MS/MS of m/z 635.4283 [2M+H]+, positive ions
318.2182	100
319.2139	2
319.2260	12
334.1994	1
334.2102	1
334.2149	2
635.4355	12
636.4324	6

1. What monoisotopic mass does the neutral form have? 317.2103
2. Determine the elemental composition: C18H27N3O2
3. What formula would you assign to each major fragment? 318.2182 C18H28N3O2+
4. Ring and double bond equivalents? 7
5. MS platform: Bruker timsTOF Pro 2
6. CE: 20 eV
7. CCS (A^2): 254.1
